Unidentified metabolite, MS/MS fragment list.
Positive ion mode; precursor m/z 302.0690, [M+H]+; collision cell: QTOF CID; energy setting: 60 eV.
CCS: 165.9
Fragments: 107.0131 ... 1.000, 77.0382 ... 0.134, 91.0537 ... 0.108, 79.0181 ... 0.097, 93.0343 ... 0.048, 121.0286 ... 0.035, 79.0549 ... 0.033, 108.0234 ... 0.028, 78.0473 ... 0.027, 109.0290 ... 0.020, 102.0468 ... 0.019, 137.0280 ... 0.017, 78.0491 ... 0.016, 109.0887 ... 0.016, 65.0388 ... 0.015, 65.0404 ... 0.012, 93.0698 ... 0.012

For [M+H]+ the neutral molecule weighs 302.0690 - 1.0073 = 301.0617.
46 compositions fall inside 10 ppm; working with C12H15NO6S (-0.9 ppm; RDBE 6).
Fragment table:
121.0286 C7H5O2+, loss of C5H11NO4S
107.0131 C6H3O2+, loss of C6H13NO4S
93.0343 C6H5O+, loss of C6H11NO5S
91.0537 C7H7+, loss of C5H9NO6S
79.0549 C6H7+, loss of C6H9NO6S
79.0181 C5H3O+, loss of C7H13NO5S
77.0382 C6H5+, loss of C6H11NO6S; phenyl
Output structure O=C(O)CCNS(=O)(=O)c1ccc2c(c1)OCCCO2, formula C12H15NO6S.
